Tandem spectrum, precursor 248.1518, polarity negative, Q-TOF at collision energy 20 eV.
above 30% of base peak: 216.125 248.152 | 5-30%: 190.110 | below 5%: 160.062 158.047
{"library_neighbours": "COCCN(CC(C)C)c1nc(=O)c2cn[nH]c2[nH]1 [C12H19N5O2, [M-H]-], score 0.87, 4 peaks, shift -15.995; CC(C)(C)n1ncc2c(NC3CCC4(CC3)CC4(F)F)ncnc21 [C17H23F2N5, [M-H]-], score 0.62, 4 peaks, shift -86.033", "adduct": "[M-H]-", "candidate_formulas": "C12H19N5O (+0.5 ppm), C12H27NS2 (+2.3 ppm), C11H23NO5 (+5.8 ppm), C10H24N3O2P (-6.2 ppm), C11H24ClN3O (-6.9 ppm); 6 CHNOPSFCl formulas within 10 ppm", "formula": "C12H19N5O", "neutral_losses": "CH4O (methanol) to 216.125", "rdbe": "6", "smiles": "COCCN(CC(C)C)c1ncnc2nc[nH]c12"}
